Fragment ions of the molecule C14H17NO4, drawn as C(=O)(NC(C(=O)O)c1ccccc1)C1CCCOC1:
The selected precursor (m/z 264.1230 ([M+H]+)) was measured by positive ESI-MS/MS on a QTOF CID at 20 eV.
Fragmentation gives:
79.055; 2.1% C6H7+ / 85.065; 39.1% C5H9O+ / 106.066; 78.7% C7H8N+ / 107.050; 2.8% C7H7O+ / 113.060; 37.7% C6H9O2+ / 130.087; 4.4% C6H12NO2+ / 135.045; 51.4% C8H7O2+ / 152.071; 100.0% C8H10NO2+ / 218.119; 47.4% C13H16NO2+ / 264.124; 20.5% C14H18NO4+
